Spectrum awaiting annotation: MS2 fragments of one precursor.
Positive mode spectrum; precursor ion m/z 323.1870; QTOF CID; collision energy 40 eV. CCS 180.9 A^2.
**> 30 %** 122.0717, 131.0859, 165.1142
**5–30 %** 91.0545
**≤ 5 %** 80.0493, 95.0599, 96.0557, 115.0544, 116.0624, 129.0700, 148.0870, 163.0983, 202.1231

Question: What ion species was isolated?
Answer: [M+H]+
Question: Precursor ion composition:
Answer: C19H23N4O+
Question: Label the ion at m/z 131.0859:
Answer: C10H11+
Question: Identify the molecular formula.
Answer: C19H22N4O
Question: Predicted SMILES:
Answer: c1cnc(N2CCN(C(=O)Cc3ccc4c(c3)CCC4)CC2)nc1
